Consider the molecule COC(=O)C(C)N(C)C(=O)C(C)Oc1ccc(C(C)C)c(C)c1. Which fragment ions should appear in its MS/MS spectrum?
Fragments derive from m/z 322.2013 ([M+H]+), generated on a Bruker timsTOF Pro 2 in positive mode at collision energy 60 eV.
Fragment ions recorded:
30-100%: 105.0707
5-30%: 135.0813 / 117.0709 / 115.0550 / 107.0866 / 103.0550 / 91.0555 / 79.0558 / 77.0400
0-5%: 133.1021 / 131.0860 / 116.0648 / 93.0711
